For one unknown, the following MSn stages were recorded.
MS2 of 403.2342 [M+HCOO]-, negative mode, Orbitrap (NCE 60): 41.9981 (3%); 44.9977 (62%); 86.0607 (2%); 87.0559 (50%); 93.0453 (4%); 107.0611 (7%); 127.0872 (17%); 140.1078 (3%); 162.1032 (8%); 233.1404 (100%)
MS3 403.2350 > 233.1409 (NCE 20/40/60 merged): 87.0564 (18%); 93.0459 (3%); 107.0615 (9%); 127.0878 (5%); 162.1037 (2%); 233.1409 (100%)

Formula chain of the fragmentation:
C21H31N4O4- -(C9H14O3)-> C12H17N4O-
Question: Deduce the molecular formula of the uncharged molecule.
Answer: C20H30N4O2
Question: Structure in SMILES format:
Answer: CC(NC(=O)CC1CCCCC1)C(=O)NC1CCN(c2ccccn2)C1
